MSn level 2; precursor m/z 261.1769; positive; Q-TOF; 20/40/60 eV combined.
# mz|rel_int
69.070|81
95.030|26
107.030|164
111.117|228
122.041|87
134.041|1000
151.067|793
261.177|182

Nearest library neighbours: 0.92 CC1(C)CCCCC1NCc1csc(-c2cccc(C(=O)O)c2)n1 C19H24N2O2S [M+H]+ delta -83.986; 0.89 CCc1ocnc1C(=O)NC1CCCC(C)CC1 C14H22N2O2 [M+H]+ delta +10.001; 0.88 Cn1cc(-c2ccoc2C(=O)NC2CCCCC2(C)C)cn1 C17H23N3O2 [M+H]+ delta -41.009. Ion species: [M+H]+. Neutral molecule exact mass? 260.1689. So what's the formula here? C16H21FN2. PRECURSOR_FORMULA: C16H22FN2+. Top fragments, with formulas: 151.067 C8H8FN2+; 134.041 C8H5FN+; 111.117 C8H15+. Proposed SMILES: N#Cc1ccc(F)c(CNC2CCCCCCC2)c1. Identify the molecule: 3-[(cyclooctylamino)methyl]-4-fluorobenzonitrile.
